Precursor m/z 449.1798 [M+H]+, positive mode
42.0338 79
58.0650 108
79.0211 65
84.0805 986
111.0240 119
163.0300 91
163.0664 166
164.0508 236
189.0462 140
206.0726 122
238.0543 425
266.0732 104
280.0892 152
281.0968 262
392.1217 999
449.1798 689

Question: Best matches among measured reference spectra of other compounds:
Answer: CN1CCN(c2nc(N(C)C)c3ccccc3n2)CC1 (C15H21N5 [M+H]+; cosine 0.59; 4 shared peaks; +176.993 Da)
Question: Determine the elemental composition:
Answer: C25H22F2N4O2
Question: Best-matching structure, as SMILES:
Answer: CN1CCN(c2nc3c(F)cccc3c(=O)n2-c2ccc(Oc3ccc(F)cc3)cc2)CC1
Question: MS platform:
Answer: Orbitrap ID-X
Question: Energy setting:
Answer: merged NCE 20/30/60
